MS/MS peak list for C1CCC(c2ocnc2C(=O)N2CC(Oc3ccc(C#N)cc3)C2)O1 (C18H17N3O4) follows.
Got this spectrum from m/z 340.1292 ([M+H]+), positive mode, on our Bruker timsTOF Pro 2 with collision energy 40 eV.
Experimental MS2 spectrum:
# 30-100%
93.034	96.008	120.045	138.055	148.040	166.050
# 5-30%
80.050	82.065	83.049	92.050	108.045	110.024	110.060	121.029	122.024	136.039
